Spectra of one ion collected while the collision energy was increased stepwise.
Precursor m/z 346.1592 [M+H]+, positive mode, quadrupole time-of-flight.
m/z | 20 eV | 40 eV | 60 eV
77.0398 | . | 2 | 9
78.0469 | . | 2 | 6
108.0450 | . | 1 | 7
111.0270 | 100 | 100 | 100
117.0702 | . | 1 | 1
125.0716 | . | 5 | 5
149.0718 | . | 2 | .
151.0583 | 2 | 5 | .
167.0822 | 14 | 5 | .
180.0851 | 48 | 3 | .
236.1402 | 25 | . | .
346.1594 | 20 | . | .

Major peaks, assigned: 236.1402 C12H18N3O2+; 180.0851 C10H14NS+; 167.0822 C8H11N2O2+; 111.0270 C6H7S+
What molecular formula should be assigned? C18H23N3O2S
Structure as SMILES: CC(=O)NCc1cc(OC2CCN(Cc3ccc(C)s3)C2)ccn1
Compound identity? N-{[4-({1-[(5-methylthiophen-2-yl)methyl]pyrrolidin-3-yl}oxy)pyridin-2-yl]methyl}acetamide
